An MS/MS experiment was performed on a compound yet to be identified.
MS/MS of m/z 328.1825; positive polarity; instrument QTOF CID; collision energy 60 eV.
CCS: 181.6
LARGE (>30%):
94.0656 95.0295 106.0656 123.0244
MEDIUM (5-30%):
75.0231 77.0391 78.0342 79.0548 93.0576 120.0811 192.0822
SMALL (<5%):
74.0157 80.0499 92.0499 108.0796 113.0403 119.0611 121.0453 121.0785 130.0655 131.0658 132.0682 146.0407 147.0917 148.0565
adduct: [M+H]+
formula: C19H22FN3O
smiles: C1CN(C(=O)c2cccc(F)c2)CCCN1Cc1ccncc1C
